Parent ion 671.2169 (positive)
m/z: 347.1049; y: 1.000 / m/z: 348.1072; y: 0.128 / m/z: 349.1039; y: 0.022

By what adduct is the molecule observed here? [2M+Na]+. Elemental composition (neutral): C15H20N2O4S. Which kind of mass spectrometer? Bruker timsTOF Pro 2. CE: 20 eV. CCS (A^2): 266.9.
